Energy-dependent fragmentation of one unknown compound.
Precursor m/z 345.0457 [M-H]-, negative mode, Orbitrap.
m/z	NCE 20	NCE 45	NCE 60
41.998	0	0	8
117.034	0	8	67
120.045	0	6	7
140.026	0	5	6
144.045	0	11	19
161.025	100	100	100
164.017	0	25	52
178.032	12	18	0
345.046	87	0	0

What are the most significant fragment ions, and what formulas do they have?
164.017 C8H6NOS-; 144.045 C9H6NO-; 117.034 C8H5O-
So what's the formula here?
C17H15ClN2O2S
SMILES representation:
c1cc(C)c(NC(=O)Cn2ccc3sc(C)cc3c2=O)cc1Cl
